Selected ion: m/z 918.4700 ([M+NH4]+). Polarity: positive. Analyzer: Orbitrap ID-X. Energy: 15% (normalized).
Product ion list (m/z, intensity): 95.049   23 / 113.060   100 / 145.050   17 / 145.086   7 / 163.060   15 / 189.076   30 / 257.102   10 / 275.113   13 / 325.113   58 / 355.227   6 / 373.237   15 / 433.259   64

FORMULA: C44H68O19
SMILES: COC1CC(OC2CCC3(C)C(CCC4C3CCC3(C)C(C5=CC(=O)OC5)C(OC(C)=O)CC43O)C2)OC(C)C1OC1OC(COC2OC(CO)C(O)C(O)C2O)C(O)C(O)C1O
